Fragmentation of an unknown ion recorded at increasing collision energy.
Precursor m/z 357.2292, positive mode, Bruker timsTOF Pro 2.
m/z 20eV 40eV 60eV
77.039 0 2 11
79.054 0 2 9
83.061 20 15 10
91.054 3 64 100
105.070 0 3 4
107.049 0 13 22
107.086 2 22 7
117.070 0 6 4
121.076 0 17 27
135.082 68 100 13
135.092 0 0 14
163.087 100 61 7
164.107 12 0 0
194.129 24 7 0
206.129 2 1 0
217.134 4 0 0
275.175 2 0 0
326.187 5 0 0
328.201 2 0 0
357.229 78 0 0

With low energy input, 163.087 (C9H11N2O+) is the prominent product ion; with high energy input, 91.054 (C7H7+) is.
Question: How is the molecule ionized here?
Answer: [M+H]+
Question: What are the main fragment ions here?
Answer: 194.129 C10H16N3O+, 164.107 C10H14NO+, 163.087 C9H11N2O+, 135.092 C8H11N2+, 135.082 C9H11O+, 121.076 C7H9N2+, 107.086 C8H11+, 107.049 C7H7O+
Question: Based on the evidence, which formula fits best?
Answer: C20H28N4O2
Question: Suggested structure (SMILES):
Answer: c1cccc(CNCC2CCC(=O)N(C)C2c2nccn2C)c1OCC
